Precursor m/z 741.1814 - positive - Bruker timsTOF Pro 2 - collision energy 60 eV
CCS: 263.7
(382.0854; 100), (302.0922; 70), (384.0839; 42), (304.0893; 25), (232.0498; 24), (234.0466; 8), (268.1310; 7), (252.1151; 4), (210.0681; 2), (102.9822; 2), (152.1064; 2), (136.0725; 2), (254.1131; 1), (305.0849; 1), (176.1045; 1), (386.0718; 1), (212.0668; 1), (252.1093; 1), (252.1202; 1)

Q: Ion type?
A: [2M+Na]+
Q: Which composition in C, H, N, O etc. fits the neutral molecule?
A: C16H22ClNO4S
Q: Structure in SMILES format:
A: CC(C)(C(=O)N1CCC(Oc2ccccc2Cl)CC1)S(C)(=O)=O
